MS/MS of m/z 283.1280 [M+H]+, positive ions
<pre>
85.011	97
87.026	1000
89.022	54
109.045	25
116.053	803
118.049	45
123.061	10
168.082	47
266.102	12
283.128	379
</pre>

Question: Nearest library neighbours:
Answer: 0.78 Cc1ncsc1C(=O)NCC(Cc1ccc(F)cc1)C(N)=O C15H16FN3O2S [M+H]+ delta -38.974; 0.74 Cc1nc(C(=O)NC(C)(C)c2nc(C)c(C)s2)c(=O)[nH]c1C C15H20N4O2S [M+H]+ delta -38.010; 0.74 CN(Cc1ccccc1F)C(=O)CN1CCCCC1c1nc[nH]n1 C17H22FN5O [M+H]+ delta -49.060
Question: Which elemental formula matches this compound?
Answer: C14H19FN2OS
Question: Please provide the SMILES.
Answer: NC(=O)C(CNC1CCSC1)Cc1ccc(F)cc1
Question: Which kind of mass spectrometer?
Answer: Bruker timsTOF Pro 2
Question: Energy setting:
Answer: stepped 20/40/60 eV
Question: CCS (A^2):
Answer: 160.4
